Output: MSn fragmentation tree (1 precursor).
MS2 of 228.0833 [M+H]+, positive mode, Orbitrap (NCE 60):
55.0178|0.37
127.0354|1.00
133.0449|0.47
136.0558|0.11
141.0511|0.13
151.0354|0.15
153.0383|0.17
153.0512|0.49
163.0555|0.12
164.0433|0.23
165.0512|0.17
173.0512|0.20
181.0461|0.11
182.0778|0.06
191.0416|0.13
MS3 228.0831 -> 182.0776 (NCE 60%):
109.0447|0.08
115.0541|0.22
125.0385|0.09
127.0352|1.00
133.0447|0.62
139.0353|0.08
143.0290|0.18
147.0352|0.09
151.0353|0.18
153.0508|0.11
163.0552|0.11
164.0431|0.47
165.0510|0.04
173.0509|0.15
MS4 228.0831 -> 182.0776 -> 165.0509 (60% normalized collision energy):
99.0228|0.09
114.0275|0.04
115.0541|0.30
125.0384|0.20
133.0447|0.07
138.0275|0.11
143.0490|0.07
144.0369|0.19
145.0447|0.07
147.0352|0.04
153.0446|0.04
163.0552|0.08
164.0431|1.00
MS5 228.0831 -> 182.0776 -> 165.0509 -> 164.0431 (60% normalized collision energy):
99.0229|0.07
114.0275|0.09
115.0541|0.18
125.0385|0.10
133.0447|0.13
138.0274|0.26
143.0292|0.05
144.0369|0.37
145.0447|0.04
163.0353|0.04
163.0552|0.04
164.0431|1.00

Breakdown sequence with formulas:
C11H12F2NO2+ -(CH2O2)-> C10H10F2N+ -(H3N)-> C10H7F2+ -(H)-> C10H6F2+
{"formula": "C11H11F2NO2", "name": "(3S,4R)-4-(2,4-DIFLUOROPHENYL)PYRROLIDINE-3-CARBOXYLIC ACID", "smiles": "c1c(F)ccc(C2CNCC2C(=O)O)c1F"}
